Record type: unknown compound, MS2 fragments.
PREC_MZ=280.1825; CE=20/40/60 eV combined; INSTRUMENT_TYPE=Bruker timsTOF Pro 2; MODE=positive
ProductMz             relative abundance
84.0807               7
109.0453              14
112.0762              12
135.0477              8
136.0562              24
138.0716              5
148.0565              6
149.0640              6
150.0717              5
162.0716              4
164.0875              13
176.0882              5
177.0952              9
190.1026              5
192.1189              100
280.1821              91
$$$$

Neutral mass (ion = [M+H]+): 280.1825 - 1.0073 = 279.1752 Da.
There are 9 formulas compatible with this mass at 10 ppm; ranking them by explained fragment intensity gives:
C15H22FN3O +1.9 ppm, 100%
C10H25N5O2S +8.3 ppm, 91%
C8H19F2N9 +7.4 ppm, 75%
m/z 109.0453 cannot arise from C10H25N5O2S, but from C15H22FN3O it is readily C7H6F+.
C15H22FN3O accounts for the largest share of fragment intensity and is selected (+1.9 ppm, RDBE 6).
Fragment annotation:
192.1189 C12H15FN+, loss of C3H8N2O
164.0875 C10H11FN+, loss of C5H12N2O
136.0562 C8H7FN+, loss of C7H16N2O
112.0762 C6H10NO+, loss of C9H13FN2
109.0453 C7H6F+, loss of C8H17N3O; fluorobenzyl
Annotation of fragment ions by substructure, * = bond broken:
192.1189 *C1CCCN(c2ccc(F)cc2C)C1
109.0453 *c1ccc(F)cc1C
Everything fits Cc1cc(F)ccc1N1CCCC(NC(=O)C(C)N)C1, a C15H22FN3O molecule.
No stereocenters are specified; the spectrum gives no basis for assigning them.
